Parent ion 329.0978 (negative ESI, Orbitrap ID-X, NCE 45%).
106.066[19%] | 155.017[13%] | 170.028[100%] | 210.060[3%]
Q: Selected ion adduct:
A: [M-H]-
Q: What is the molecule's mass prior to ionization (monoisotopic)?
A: 330.1038
Q: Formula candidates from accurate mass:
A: C12H13F3N6O2 (-0.4 ppm), C12H21F3N2OS2 (+1.0 ppm), C13H21ClF2O5 (+1.6 ppm), C17H18N2O3S (+3.8 ppm); 34 CHNOPSFCl formulas within 5 ppm
Q: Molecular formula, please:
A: C17H18N2O3S
Q: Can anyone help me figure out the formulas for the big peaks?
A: 170.028 C7H8NO2S-, 155.017 C7H7O2S-, 106.066 C7H8N-
Q: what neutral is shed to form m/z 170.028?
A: C10H9NO
Q: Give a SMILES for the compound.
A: Cc1ccc(S(=O)(=O)NC2CC(=O)N(c3ccccc3)C2)cc1
